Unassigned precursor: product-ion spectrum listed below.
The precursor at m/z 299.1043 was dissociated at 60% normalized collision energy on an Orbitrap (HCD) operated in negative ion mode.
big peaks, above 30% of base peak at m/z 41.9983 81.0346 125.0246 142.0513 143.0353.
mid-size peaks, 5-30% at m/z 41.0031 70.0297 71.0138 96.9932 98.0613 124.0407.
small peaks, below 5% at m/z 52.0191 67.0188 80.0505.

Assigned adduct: [M-H]-. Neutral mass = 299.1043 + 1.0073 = 300.1116 Da.
Mass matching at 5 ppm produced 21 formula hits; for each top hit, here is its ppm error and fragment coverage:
C11H19F3N2O2S -1.2 ppm, 100%
C16H16N2O4 +1.9 ppm, 100%
C13H17FN2O5 -1.9 ppm, 100%
Fragment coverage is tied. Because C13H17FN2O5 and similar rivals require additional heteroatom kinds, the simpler C16H16N2O4 is chosen (+1.9 ppm; RDBE 10).
Going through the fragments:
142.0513 C6H8NO3-, loss of C10H7NO
125.0246 C6H5O3-, loss of C10H10N2O
124.0407 C6H6NO2-, loss of C10H9NO2
98.0613 C5H8NO-, loss of C11H7NO3
96.9932 C4HO3-, loss of C12H14N2O
81.0346 C5H5O-, loss of C11H10N2O3
71.0138 C3H3O2-, loss of C13H12N2O2
70.0297 C3H4NO-, loss of C13H11NO3
41.9983 CNO-, loss of C15H15NO3; cyanate
Substructures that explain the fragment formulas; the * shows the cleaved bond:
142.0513 *NC(=O)C1CCC1C(=O)O
125.0246 *C(=O)C1CCC1C(=O)O
124.0407 *NC(=O)C1CCC1C(*)=O
98.0613 *NC(=O)C1CCC1*
These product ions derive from O=C(O)C1CCC1C(=O)NCc1c[nH]c(=O)c2ccccc12, molecular formula C16H16N2O4.
